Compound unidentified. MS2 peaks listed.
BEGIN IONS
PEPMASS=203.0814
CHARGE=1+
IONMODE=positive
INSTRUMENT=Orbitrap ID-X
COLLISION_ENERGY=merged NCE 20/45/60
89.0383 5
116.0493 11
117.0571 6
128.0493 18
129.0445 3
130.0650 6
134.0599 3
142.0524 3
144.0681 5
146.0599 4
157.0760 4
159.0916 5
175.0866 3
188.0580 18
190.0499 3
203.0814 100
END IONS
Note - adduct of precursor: [M+H]+. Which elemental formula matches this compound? C11H10N2O2. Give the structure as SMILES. C(=O)(O)c1cc(NC)nc2ccccc12.
